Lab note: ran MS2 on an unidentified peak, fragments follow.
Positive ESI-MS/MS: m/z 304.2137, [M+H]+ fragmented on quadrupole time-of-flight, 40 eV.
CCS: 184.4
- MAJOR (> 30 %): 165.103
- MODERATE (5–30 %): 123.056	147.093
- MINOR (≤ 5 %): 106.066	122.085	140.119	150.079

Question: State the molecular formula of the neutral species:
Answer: C16H25N5O
Question: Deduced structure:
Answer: CCCc1cc(NC(=O)c2cn(C)nc2C(C)(C)C)n(C)n1
